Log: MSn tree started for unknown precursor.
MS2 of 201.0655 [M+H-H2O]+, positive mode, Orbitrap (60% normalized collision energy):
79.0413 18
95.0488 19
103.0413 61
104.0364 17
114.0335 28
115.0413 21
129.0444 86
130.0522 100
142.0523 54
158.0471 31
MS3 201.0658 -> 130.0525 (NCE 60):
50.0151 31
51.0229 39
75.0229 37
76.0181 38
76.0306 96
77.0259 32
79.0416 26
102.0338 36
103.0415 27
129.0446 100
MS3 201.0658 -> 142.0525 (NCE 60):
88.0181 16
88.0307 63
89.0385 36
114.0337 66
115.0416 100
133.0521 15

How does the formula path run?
C11H9N2O2+ -(C3H3O2)-> C8H6N2+
C11H9N2O2+ -(C2H3O2)-> C9H6N2+
Q: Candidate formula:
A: C11H10N2O3
Q: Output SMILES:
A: COc1ccc(-n2ccc(C(=O)O)n2)cc1
